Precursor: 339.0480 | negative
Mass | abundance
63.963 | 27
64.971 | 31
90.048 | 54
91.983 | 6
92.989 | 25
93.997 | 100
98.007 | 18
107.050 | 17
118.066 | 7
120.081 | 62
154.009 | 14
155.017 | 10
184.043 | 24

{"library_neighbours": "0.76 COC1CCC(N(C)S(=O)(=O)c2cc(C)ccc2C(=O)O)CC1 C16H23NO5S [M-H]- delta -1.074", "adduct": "[M-H]-", "formula": "C14H16N2O4S2", "fragments": "93.997 CH4NO2S-, 90.048 C7H6-, 64.971 HO2S-", "smiles": "Cc1ncc(CN(C)S(=O)(=O)c2ccc(C(=O)O)c(C)c2)s1", "instrument": "Bruker timsTOF Pro 2", "collision_energy": "60 eV", "ccs": "174.2"}
